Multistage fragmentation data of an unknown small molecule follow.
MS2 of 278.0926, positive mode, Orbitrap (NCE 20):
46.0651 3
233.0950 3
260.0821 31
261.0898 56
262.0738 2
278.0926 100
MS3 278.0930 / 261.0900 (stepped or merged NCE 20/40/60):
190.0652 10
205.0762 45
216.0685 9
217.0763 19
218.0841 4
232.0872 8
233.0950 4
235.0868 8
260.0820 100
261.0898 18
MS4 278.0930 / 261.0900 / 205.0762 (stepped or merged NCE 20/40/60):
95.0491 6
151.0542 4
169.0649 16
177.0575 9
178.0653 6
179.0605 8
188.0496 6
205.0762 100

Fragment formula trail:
C16H12N3O2+, minus HO gives C16H11N3O+
1. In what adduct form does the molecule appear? [M+H]+
2. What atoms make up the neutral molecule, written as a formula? C16H11N3O2
3. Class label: Indoles and derivatives / Hydroxyindoles
4. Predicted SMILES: O=Nc1c(-c2c(O)[nH]c3ccccc23)[nH]c2ccccc12
5. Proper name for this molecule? INDIRUBIN-3'-MONOXIME
